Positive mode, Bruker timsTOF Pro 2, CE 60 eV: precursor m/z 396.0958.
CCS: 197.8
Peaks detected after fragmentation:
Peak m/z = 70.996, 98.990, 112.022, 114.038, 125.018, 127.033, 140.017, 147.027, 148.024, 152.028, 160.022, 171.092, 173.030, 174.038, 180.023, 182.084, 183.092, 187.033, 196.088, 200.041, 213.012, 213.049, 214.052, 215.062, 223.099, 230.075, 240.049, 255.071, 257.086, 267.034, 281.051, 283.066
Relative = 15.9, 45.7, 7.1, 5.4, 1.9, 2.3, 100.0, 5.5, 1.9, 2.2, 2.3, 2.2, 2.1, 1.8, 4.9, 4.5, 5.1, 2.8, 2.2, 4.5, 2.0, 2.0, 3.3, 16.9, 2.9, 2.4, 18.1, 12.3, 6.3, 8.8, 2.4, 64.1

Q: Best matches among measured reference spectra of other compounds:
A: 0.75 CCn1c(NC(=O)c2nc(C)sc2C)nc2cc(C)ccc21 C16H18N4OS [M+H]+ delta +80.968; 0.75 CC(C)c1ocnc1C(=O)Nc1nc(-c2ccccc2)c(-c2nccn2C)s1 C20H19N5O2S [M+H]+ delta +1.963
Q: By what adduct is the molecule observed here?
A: [M+H]+
Q: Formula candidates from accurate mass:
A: C19H17N5OS2 (+2.7 ppm), C15H23ClNO7P (-3.9 ppm), C15H23Cl2F4NS (+5.3 ppm), C9H18F4N7O2PS (-7.9 ppm), C11H16F3N9S2 (-9.4 ppm); 176 CHNOPSFCl formulas within 10 ppm
Q: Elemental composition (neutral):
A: C19H17N5OS2
Q: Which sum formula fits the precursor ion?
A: C19H18N5OS2+
Q: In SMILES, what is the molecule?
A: Cc1nc(C(=O)Nc2nc(-c3ccccc3)c(-c3nccn3C)s2)c(C)s1
